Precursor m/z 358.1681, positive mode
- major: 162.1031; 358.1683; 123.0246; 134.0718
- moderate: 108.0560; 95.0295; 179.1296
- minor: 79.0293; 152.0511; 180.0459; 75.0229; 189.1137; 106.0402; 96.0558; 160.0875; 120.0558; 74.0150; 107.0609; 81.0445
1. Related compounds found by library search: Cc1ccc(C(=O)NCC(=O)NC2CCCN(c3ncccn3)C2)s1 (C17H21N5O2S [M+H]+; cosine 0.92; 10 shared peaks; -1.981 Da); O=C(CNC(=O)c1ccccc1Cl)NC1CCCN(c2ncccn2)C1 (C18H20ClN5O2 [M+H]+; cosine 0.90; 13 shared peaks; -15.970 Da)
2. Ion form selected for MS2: [M+H]+
3. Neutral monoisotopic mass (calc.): 357.1601
4. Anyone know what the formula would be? C18H20FN5O2
5. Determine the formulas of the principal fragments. 162.1031 C9H12N3+; 134.0718 C7H8N3+; 123.0246 C7H4FO+; 108.0560 C5H6N3+; 95.0295 C6H4F+
6. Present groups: amide, benzene ring, piperidine, pyrimidine, aryl fluoride
7. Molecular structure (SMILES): O=C(CNC(=O)c1ccc(F)cc1)NC1CCCN(c2ncccn2)C1
8. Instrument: Bruker timsTOF Pro 2
9. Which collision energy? 20/40/60 eV combined
10. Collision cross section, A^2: 177.8
